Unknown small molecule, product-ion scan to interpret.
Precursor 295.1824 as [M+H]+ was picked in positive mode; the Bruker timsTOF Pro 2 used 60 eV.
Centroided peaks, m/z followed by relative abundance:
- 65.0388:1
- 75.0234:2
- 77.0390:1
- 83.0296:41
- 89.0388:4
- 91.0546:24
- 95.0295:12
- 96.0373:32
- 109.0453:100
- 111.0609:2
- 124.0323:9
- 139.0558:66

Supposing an [M+H]+ ion, M works out to 295.1824 - 1.0073 = 294.1751 Da.
Formula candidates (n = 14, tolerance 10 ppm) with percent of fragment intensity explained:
C9H23FN8S +0.3 ppm, 52%
C16H23FN2O2 +2.6 ppm, 100%
C19H22N2O +6.5 ppm, 37%
Going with C16H23FN2O2 here - most fragments fit it, +2.6 ppm off, RDBE 6.
Breaking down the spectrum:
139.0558 C8H8FO+, loss of C8H16N2O
124.0323 C7H5FO+, loss of C9H19N2O
109.0453 C7H6F+, loss of C9H18N2O2; fluorobenzyl
96.0373 C6H5F+, loss of C10H19N2O2
95.0295 C6H4F+, loss of C10H20N2O2
91.0546 C7H7+, loss of C9H17FN2O2; benzyl/tropylium
83.0296 C5H4F+, loss of C11H20N2O2
The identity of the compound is COc1cc(F)cc(CNC(=O)NC2CCCC(C)C2)c1, formula C16H23FN2O2.
